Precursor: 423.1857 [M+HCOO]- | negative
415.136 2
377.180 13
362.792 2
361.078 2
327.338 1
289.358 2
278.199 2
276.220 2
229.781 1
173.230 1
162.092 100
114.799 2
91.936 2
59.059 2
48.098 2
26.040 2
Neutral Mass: 378.1867
Formula: C19H24F2N4O2
Precursor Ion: C20H25F2N4O4-
Fragments: 377.180 C19H23F2N4O2-, 162.092 C10H12NO-
Smiles: CC(C)Cn1ncc(NC(=O)N2Cc3ccccc3OC(C)C2)c1C(F)F
Instrument: Bruker timsTOF Pro 2
Collision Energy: 20 eV
Ccs: 279.7
